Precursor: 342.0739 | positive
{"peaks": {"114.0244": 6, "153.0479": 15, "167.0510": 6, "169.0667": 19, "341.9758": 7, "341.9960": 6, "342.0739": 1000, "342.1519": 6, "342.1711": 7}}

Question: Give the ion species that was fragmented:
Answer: [M+H]+
Question: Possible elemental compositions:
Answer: C14H16FN3O2S2 (-0.5 ppm), C9H8F5N7O2 (+1.9 ppm), C16H20ClNOS2 (-2.5 ppm), C9H17ClN5O5P (+3.1 ppm), C15H17FNO3PS (+4.5 ppm); 50 CHNOPSFCl formulas within 5 ppm
Question: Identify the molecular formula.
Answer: C14H16FN3O2S2
Question: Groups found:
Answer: sulfonamide, benzene ring, pyrrolidine, thiazole, aryl fluoride
Question: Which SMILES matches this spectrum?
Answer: Cc1cc(S(=O)(=O)NC2CCN(c3nccs3)C2)ccc1F
Question: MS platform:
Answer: Orbitrap ID-X
Question: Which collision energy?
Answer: NCE 20%
